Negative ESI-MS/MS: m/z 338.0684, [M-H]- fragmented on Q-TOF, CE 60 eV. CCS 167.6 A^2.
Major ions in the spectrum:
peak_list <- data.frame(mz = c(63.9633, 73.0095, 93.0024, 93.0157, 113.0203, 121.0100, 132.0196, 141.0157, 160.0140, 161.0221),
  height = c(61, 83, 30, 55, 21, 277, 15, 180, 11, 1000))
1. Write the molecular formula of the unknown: C13H16F3NO4S
2. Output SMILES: CCS(=O)(=O)CCN(C)C(=O)c1ccc(C(F)(F)F)cc1O
3. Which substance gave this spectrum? N-[2-(ethanesulfonyl)ethyl]-2-hydroxy-N-methyl-4-(trifluoromethyl)benzamide
